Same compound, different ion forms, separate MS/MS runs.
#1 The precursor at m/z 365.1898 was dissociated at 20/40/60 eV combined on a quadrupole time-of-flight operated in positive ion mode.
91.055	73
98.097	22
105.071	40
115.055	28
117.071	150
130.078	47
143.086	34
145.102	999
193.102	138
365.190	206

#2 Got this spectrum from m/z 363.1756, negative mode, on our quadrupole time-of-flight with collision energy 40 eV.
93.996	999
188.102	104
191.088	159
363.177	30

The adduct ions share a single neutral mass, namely 364.1825 from 365.1898 as [M+H]+; 364.1829 from 363.1756 as [M-H]-.
Formula	C19H28N2O3S
Fragments	from the [M-H]- precursor, 93.996 CH4NO2S-
Smiles	CC1(C(=O)N2CCC(CNS(C)(=O)=O)CC2)CCc2ccccc2C1
